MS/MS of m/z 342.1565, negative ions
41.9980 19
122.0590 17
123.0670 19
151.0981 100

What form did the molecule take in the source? [M-H]-. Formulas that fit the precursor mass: C12H21F4N5O2 (+1.9 ppm), C17H21N5O3 (-1.9 ppm), C10H26N5O6P (+5.0 ppm); 22 CHNOPSFCl formulas within 5 ppm. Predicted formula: C17H21N5O3. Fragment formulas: 151.0981 C7H11N4-, 123.0670 C5H7N4-, 122.0590 C5H6N4-, 41.9980 CNO-. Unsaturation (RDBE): 10. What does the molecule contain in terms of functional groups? amide; benzene ring; pyrimidine. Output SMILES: CCNc1cc(NCCNC(=O)c2ccc3c(c2)OCO3)nc(C)n1. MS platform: Orbitrap ID-X. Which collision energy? NCE 60%.
